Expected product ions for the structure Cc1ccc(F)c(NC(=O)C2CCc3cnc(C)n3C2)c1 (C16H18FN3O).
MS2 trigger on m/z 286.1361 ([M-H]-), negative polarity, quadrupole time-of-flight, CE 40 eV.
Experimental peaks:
124.056:1.00
132.046:0.92
121.078:0.72
107.062:0.65
145.077:0.41
107.051:0.28
159.080:0.25
135.092:0.17
124.064:0.14
94.054:0.11
122.061:0.08
149.074:0.07
CCS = 173.4
